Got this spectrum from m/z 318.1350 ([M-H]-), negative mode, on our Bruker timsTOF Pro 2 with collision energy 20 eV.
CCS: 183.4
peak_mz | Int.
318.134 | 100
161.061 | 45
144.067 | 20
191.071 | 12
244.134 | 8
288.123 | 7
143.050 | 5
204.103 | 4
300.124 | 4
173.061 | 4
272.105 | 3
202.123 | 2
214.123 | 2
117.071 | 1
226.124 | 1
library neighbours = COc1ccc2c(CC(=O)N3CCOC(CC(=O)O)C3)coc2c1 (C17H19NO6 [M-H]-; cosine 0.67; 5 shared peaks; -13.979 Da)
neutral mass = 319.1420
candidate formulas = C17H21NO5 (+1.0 ppm), C10H18F5N5O (-2.7 ppm), C18H17N5O (-3.2 ppm), C13H22F5NS (+9.3 ppm); 37 CHNOPSFCl formulas within 10 ppm
formula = C17H21NO5
neutral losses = CH2O (formaldehyde) to 288.123
smiles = O=C(O)CC1CN(C(=O)CC2OCCc3ccccc32)CCO1
